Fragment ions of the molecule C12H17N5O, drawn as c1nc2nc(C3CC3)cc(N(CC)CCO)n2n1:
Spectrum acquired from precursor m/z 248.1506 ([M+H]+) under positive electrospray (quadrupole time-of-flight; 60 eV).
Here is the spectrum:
+++, > 30 % | 80.049,92.050,95.035,105.045,108.056,135.067,159.067 [C8H7N4+],188.094 [C9H10N5+]
++, 5–30 % | 81.045,93.045,107.060,174.088
Ion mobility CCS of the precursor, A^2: 156.8
